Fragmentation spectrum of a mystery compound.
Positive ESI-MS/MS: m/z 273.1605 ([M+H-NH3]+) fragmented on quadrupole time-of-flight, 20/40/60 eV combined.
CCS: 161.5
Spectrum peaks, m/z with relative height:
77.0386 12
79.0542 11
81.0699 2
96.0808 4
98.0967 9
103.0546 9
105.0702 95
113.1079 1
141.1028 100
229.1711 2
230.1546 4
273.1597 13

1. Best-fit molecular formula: C16H23N3O2
2. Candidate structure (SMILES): C(C(=O)N1CCCCC1CNC(N)=O)c1cccc(C)c1
3. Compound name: ({1-[2-(3-methylphenyl)acetyl]piperidin-2-yl}methyl)urea
